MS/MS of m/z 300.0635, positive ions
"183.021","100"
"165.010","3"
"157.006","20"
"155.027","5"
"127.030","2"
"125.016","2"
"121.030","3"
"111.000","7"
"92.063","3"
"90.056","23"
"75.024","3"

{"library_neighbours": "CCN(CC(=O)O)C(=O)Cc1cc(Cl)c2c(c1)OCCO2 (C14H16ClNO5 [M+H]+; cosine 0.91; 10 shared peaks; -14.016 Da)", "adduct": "[M+H]+", "candidate_formulas": "C6H13F4N3O4S (-0.2 ppm), C13H14ClNO5 (+0.6 ppm), C10H11FN5O3P (-7.1 ppm); 53 CHNOPSFCl formulas within 10 ppm", "formula": "C13H14ClNO5", "fragments": "183.021 C9H8ClO2+, 165.010 C9H6ClO+, 157.006 C7H6ClO2+, 155.027 C8H8ClO+, 111.000 C6H4Cl+, 90.056 C3H8NO2+", "smiles": "CN(CC(=O)O)C(=O)Cc1cc(Cl)c2c(c1)OCCO2", "instrument": "Bruker timsTOF Pro 2", "collision_energy": "stepped 20/40/60 eV", "ccs": "168.4"}
